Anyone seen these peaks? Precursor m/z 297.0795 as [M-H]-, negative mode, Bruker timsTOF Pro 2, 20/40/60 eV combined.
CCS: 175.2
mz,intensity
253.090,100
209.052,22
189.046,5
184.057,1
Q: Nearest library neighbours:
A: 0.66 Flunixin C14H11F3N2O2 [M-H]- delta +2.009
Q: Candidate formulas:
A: C15H11FN4O2 (+0.6 ppm), C8H16FN4O5P (+8.5 ppm), C17H14O5 (+8.9 ppm); 46 CHNOPSFCl formulas within 10 ppm
Q: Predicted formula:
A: C15H11FN4O2
Q: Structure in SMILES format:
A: Cn1nncc1C=Cc1cc(C(=O)O)c2ccc(F)cc2n1
